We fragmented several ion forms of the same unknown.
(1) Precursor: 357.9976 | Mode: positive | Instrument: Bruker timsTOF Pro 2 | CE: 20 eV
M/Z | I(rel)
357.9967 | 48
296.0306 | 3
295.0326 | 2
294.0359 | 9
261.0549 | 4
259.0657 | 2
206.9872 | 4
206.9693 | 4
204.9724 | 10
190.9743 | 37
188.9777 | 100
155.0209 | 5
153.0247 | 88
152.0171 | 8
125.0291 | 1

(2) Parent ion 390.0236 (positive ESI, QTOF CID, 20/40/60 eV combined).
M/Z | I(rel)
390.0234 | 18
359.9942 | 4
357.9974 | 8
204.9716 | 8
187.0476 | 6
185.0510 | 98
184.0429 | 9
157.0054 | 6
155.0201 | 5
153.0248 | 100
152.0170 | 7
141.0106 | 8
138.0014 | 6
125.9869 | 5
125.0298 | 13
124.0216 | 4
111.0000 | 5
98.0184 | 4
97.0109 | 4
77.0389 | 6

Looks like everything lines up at 389.0165 from 357.9976 as [M+H-CH3OH]+; 389.0163 from 390.0236 as [M+H]+ neutral.
Formula: C15H16ClNO5S2
Fragments: from the [M+H-CH3OH]+ precursor, 206.9872 C7H8ClO3S+, 204.9724 C7H6ClO3S+, 188.9777 C7H6ClO2S+, 153.0247 C7H7NOS+, 152.0171 C7H6NOS+
Smiles: COC(=O)c1c(NS(=O)(=O)c2ccc(OC)c(Cl)c2)sc(C)c1C
